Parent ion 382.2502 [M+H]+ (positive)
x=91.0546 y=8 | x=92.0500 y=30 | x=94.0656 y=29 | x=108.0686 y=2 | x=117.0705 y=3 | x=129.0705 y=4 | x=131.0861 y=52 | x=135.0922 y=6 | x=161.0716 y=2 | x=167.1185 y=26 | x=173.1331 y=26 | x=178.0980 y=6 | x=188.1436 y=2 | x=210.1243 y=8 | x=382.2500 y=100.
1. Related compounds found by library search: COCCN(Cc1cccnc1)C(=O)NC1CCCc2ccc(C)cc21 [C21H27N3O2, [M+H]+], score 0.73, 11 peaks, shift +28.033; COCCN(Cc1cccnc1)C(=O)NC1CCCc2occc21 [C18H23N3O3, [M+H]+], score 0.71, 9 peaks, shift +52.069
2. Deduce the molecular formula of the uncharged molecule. C23H31N3O2
3. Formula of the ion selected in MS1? C23H32N3O2+
4. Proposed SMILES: c1(C(C)C)ccc2c(c1)C(NC(=O)N(CCOC)Cc1cccnc1)CCC2
5. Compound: 3-(2-methoxyethyl)-1-[(1R)-7-(propan-2-yl)-1,2,3,4-tetrahydronaphthalen-1-yl]-3-[(pyridin-3-yl)methyl]urea
6. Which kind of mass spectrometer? Bruker timsTOF Pro 2
7. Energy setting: stepped 20/40/60 eV
8. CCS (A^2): 193.3
